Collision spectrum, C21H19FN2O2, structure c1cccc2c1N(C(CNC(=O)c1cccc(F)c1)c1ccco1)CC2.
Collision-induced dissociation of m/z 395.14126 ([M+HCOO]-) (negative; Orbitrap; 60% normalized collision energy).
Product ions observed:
         m/e           RA   assignment
--------------------------------------
    41.99800            7         CNO-
    44.99764          100
    79.01827           34       C5H3O-
   116.04993            4       C8H6N-
   118.06553           17       C8H8N-
   138.03523            4
